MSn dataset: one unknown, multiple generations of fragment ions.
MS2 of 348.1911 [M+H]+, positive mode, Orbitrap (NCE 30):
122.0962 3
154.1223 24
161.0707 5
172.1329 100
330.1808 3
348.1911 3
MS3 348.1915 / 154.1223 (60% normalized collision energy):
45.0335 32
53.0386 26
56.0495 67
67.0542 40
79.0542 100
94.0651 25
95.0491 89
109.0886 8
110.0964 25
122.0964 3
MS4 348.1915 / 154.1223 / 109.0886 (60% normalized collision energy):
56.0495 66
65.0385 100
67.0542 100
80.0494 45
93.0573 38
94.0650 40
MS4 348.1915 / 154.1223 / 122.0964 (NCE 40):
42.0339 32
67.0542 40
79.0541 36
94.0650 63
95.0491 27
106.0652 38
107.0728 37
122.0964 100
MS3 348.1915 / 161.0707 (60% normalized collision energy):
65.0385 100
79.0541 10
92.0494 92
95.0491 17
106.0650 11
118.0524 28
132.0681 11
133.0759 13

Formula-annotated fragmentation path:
C18H26N3O4+, minus C9H10N2O3 gives C9H16NO+, minus C2H5O gives C7H11N+
C18H26N3O4+, minus C9H10N2O3 gives C9H16NO+, minus CH4O gives C8H12N+
C18H26N3O4+, minus C9H17NO3 gives C9H9N2O+
{"formula": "C18H25N3O4", "smiles": "COCC1(O)CCN(C(C)C(=O)N2CC(=O)Nc3ccccc32)CC1"}
